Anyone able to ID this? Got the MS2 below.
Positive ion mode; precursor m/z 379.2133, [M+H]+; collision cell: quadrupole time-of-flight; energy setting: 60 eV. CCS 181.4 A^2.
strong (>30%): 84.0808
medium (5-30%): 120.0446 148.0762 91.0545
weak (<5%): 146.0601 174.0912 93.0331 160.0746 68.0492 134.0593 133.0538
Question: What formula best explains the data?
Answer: C22H26N4O2
Question: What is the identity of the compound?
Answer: [(3-benzyl-1,2,4-oxadiazol-5-yl)methyl][(4-ethyl-3,4-dihydro-2H-1,4-benzoxazin-2-yl)methyl]methylamine
Question: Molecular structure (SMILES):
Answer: CCN1CC(CN(C)Cc2nc(Cc3ccccc3)no2)Oc2ccccc21
